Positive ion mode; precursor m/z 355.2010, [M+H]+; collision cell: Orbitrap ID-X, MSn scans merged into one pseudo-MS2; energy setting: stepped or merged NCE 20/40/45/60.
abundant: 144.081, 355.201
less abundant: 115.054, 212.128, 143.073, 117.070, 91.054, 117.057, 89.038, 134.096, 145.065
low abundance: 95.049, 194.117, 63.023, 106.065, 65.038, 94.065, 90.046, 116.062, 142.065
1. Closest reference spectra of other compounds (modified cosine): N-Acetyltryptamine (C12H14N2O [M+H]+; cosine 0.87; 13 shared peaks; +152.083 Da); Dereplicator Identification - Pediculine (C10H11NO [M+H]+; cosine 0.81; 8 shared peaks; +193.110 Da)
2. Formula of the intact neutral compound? C21H26N2O3
3. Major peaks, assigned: 212.128 C11H18NO3+, 144.081 C10H10N+, 115.054 C9H7+
4. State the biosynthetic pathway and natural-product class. Alkaloids > Tryptophan alkaloids > Yohimbine-like alkaloids
5. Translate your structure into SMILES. COC(=O)C1C(O)CCC2CN3CCc4c([nH]c5ccccc45)C3CC21
6. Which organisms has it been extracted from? Catharanthus roseus, Rauvolfia serpentina, among others
